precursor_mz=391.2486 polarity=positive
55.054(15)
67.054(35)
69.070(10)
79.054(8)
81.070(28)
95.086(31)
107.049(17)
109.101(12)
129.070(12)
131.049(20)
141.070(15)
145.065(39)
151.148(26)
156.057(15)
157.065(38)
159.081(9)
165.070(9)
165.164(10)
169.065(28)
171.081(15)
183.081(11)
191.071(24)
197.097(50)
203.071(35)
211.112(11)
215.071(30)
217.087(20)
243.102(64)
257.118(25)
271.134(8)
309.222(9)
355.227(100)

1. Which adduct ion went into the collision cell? [M+H]+
2. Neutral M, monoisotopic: 390.2406
3. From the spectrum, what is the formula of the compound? C23H34O5
4. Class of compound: Benzene and substituted derivatives / Phenoxyacetic acid derivatives
5. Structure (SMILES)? C(Oc1cccc2c1CC1CC(O)C(CCC(O)CCCCC)C1C2)C(=O)O
6. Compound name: Treprostinil
7. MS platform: Orbitrap ID-X
8. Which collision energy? merged NCE 15/20/60
